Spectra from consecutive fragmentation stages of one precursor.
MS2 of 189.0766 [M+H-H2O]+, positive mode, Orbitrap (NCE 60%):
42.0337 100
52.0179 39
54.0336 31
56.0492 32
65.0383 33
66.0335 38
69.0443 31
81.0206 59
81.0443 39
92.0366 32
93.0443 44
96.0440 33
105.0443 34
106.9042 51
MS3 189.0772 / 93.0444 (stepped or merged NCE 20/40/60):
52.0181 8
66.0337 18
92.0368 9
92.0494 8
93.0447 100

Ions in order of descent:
C9H9N4O+, minus C4H4N2O gives C5H5N2+
FORMULA: C9H10N4O2
SMILES: c1cnn(-c2c(C(=O)O)c(C)nn2C)c1
